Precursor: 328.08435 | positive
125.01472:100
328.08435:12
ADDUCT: [M+H]+
FORMULA: C17H14ClN3O2
DIAGNOSTIC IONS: 125.01472 = chlorobenzyl
SMILES: Cc1c(C(=O)OCc2ccccc2Cl)nnn1-c1ccccc1
INSTRUMENT: Orbitrap ID-X
COLLISION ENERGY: NCE 20
